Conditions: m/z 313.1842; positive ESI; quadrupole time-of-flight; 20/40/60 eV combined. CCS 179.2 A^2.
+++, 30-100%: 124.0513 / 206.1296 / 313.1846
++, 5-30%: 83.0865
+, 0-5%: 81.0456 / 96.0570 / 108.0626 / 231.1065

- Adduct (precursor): [M+H]+
- Monoisotopic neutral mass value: 312.1762
- Write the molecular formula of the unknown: C15H22F2N4O
- What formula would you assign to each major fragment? 206.1296 C11H16N3O+, 124.0513 C5H6N3O+, 83.0865 C6H11+
- Identify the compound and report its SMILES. Cn1cc(NC(=O)N2CCC(F)(F)C2)c(C2CCCCC2)n1
